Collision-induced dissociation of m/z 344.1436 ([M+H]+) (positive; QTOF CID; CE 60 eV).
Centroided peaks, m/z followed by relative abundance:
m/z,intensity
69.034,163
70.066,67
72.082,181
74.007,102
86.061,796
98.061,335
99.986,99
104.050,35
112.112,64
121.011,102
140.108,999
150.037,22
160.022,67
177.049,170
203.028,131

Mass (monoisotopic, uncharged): 343.1354. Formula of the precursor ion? C18H22N3O2S+. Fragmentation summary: 177.049 C9H9N2S+; 140.108 C8H14NO+; 98.061 C5H8NO+; 86.061 C4H8NO+; 72.082 C4H10N+. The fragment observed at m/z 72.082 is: C4H10N+. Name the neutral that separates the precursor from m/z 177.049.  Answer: C9H13NO2. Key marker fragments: 72.082 = valine immonium; 70.066 = pyrrolinium (proline/pyrrolidine immonium). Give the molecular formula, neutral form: C18H21N3O2S. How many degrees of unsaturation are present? 10. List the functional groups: amide; lactam; benzene ring; thiazole. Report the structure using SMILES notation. N1(C(C(=O)Nc2cnc(-c3ccccc3)s2)C(C)C)CCCC1=O.
